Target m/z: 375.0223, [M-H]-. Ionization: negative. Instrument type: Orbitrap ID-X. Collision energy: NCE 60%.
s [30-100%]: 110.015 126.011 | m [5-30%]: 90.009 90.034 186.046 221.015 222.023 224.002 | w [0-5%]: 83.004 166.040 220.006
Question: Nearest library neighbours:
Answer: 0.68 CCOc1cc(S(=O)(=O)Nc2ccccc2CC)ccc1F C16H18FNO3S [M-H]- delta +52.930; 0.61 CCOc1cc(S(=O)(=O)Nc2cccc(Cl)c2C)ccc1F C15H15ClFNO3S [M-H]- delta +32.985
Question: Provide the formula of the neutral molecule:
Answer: C17H11Cl2FN4O
Question: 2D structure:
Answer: O=C(Nc1ccccc1Cl)c1ccc(Nc2nc(Cl)ncc2F)cc1
